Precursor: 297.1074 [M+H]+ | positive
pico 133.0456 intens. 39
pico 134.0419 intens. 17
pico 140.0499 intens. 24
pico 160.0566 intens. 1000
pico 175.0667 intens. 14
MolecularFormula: C14H17FN2O2S. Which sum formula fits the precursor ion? C14H18FN2O2S+. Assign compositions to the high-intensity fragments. 160.0566 C10H7FN+. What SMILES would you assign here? CCCS(=O)(=O)N(C)Cc1cc(F)cc2cccnc12. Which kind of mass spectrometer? Bruker timsTOF Pro 2. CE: 40 eV. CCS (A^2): 160.9.
